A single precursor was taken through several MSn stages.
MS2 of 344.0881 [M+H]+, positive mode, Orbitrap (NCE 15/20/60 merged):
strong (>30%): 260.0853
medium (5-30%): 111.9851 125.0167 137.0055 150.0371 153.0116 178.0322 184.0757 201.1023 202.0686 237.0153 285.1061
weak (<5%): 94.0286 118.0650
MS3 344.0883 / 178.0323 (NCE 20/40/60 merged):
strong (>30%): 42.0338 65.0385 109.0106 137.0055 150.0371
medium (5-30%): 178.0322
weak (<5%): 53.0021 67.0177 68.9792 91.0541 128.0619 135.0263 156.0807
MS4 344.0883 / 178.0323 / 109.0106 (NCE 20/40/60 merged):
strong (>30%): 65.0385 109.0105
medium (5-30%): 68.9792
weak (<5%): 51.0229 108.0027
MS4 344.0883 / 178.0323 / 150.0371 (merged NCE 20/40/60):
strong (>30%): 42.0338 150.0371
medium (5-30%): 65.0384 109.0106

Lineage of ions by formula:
C17H18N3OS2+, minus C8H10N2S gives C9H8NOS+, minus CO gives C8H8NS+
Question: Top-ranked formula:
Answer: C17H17N3OS2
Question: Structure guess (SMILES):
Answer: CC1=C(C(=O)Nc2ccccc2C)C(c2cccs2)NC(=S)N1
Question: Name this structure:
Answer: 6-methyl-N-(2-methylphenyl)-4-(2-thienyl)-2-thioxo-1,2,3,4-tetrahydro-5-pyrimidinecarboxamide
